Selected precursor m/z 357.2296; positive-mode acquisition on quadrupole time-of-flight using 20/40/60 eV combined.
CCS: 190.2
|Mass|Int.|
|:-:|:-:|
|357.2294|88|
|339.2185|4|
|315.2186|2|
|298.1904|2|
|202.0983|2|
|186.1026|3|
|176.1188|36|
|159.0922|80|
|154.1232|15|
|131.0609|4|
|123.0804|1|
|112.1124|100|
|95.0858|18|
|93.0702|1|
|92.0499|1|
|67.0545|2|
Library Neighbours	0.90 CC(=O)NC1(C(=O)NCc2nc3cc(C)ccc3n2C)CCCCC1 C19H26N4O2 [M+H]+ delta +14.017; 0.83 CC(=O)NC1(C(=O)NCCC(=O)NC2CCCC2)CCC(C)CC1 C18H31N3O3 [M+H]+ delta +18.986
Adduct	[M+H]+
Candidate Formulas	C10H29FN10OS (-2.1 ppm), C20H28N4O2 (+3.1 ppm), C17H32ClF3N2 (+4.8 ppm), C12H32N6O4S (+4.9 ppm), C13H33FN6S2 (+8.7 ppm); 34 CHNOPSFCl formulas within 10 ppm
Formula	C20H28N4O2
Fragments	339.2185 C20H27N4O+, 176.1188 C10H14N3+, 159.0922 C10H11N2+, 154.1232 C9H16NO+, 131.0609 C8H7N2+, 112.1124 C7H14N+, 95.0858 C7H11+
Neutral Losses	H2O (water) to 339.2185
Smiles	CC(=O)NC1(C(=O)NCCCc2nc3ccccc3[nH]2)CCC(C)CC1
